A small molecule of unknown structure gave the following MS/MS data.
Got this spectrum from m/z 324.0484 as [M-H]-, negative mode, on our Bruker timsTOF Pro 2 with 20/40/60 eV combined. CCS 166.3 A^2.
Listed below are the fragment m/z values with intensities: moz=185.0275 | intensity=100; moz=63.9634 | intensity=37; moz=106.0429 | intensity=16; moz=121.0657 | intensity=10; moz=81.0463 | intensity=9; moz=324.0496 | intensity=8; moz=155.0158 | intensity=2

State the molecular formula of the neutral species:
C13H15N3O3S2
Canonical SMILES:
c1ccc(CS(=O)(=O)c2nnc(NCC=C)s2)cc1OC
Which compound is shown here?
5-[(3-methoxyphenyl)methanesulfonyl]-N-(prop-2-en-1-yl)-1,3,4-thiadiazol-2-amine
